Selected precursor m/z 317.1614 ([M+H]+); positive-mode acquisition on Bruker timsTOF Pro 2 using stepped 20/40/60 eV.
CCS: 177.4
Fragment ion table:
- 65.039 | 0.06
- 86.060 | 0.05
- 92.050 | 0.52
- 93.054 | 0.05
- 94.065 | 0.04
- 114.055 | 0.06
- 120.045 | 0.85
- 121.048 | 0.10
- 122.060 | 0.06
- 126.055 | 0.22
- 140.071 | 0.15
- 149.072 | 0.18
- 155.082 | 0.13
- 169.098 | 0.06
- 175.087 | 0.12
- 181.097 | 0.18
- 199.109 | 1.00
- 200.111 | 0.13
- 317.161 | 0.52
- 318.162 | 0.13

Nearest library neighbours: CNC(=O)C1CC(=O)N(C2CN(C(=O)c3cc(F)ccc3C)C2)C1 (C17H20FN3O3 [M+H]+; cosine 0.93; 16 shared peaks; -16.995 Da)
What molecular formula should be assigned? C16H20N4O3
Enter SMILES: C1(=O)CC(C(=O)NC)CN1C1CN(C(=O)c2cnccc2C)C1
Name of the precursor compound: N-methyl-1-[1-(4-methylpyridine-3-carbonyl)azetidin-3-yl]-5-oxopyrrolidine-3-carboxamide
